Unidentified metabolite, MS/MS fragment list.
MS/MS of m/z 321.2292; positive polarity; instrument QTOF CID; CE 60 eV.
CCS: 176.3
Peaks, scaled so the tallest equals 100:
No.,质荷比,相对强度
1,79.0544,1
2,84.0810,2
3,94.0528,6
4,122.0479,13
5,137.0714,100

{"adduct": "[M+H]+", "neutral_mass": "320.2212", "precursor_ion": "C17H29N4O2+", "fragments": "137.0714 C7H9N2O+, 122.0479 C6H6N2O+, 94.0528 C5H6N2+", "diagnostic_ions": "84.0810 = tetrahydropyridinium (piperidine type)", "formula": "C17H28N4O2", "rdbe": "6", "groups": "amide; tertiary amine; piperidine; morpholine; pyrazole", "smiles": "CC1CN(C2CCN(C(=O)c3cc(C(C)C)[nH]n3)CC2)CCO1"}
